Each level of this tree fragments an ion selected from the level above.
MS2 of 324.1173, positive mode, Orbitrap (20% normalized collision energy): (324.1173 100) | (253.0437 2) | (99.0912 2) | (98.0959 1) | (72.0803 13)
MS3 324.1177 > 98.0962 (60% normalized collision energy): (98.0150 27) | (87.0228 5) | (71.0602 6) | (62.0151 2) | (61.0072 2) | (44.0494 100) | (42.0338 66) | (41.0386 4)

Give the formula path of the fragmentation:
C15H19FN3O2S+ -(C9H7FN2O2S)-> C6H12N+
Adduct	[M+H]+
Formula	C15H18FN3O2S
Class	Organoheterocyclic compounds > Isoquinolines and derivatives
Smiles	CC1CNCCCN1S(=O)(=O)c1cccc2cncc(F)c12
Name	Ripasudil
